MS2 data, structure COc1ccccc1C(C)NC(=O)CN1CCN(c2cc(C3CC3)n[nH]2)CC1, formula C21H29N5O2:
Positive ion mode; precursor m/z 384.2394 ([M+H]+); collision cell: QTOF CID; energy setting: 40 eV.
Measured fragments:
+ [<5%]: 103.055 [C8H7+],120.058 [C6H6N3+],250.167 [C12H20N5O+] | ++ [5-30%]: 105.070 [C8H9+],124.087 [C6H10N3+],150.103 [C8H12N3+],162.103 [C9H12N3+] | +++ [>30%]: 135.081 [C9H11O+],190.122,205.146 [C11H17N4+]
Ion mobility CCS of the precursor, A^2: 207.8
